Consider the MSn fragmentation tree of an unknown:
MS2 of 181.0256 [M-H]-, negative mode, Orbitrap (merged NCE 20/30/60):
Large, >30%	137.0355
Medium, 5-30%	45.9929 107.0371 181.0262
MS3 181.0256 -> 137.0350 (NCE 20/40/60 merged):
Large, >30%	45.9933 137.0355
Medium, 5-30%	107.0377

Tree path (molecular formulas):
C7H5N2O4- -(CO2)-> C6H5N2O2-
1. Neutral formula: C7H6N2O4
2. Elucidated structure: Nc1ccc([N+](=O)[O-])cc1C(=O)O
3. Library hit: 2-AMINO-5-NITROBENZOIC ACID
